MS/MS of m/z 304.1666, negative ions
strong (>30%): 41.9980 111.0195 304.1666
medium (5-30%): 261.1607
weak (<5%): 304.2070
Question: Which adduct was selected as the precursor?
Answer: [M-H]-
Question: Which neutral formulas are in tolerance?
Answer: C16H23N3O3 (-0.2 ppm), C9H23N9OS (-2.5 ppm), C10H24N7O2P (+3.2 ppm), C11H23F4N3O2 (+4.1 ppm), C9H20FN9O2 (+4.8 ppm); 8 CHNOPSFCl formulas within 5 ppm
Question: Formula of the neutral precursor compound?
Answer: C16H23N3O3
Question: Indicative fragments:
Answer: 41.9980 = cyanate
Question: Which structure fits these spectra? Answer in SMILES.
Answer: O=C(NCCn1ccc(=O)[nH]c1=O)C1CC1C1CCCCC1
Question: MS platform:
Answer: Orbitrap ID-X
Question: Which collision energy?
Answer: NCE 20%
